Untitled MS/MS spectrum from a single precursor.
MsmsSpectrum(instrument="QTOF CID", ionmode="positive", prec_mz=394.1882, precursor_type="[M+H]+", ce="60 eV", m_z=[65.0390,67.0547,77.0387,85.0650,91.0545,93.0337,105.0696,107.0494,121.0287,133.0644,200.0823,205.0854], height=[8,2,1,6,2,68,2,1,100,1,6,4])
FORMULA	C21H23N5O3
SMILES	Cc1ccc(-n2nc(C)cc2NC(=O)c2cccc(OCC3CCCO3)c2)nn1
